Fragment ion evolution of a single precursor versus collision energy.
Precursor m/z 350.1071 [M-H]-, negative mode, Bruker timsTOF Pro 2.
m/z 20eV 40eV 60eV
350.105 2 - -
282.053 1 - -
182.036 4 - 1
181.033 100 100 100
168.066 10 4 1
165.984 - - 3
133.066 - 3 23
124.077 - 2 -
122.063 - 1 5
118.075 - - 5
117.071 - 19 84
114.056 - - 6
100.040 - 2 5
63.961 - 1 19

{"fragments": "181.033 C9H9O2S-; 168.066 C8H10NO3-; 117.071 C9H9-; 63.961 O2S-", "formula": "C17H21NO5S", "smiles": "O=C(O)C1CCCN1C(=O)CCS(=O)(=O)c1ccc2c(c1)CCC2"}
